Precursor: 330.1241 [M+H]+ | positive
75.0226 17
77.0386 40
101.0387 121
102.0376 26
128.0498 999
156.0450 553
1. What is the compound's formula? C20H15N3O2
2. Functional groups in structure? amide; benzene ring; pyridine; alkyne
3. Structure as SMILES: c1(NC(=O)c2cccc3cccnc23)ccccc1C(=O)NCC#C
4. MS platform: Bruker timsTOF Pro 2
5. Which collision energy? 60 eV
6. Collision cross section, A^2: 179.1
